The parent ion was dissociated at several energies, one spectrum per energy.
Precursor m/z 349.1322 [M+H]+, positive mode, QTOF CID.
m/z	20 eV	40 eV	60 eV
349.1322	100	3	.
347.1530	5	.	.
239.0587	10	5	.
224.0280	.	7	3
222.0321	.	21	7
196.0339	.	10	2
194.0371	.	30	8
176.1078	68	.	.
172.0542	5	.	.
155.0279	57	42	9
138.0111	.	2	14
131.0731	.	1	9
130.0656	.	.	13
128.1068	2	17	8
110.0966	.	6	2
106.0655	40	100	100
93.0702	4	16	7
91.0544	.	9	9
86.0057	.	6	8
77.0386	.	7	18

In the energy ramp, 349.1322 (C18H22ClN2O3+) starts as the base peak and 106.0655 (C7H8N+) ends as it.
fragments	239.0587 C11H12ClN2O2+, 222.0321 C11H9ClNO2+, 194.0371 C10H9ClNO+, 176.1078 C11H14NO+, 138.0111 C7H5ClN+, 130.0656 C9H8N+, 128.1068 C7H14NO+, 106.0655 C7H8N+
formula	C18H21ClN2O3
name	1-(3-chlorophenyl)-3-{3-hydroxy-8-azabicyclo[3.2.1]octane-8-carbonyl}pyrrolidin-2-one
smiles	O=C1C(C(=O)N2C3CCC2CC(O)C3)CCN1c1cccc(Cl)c1
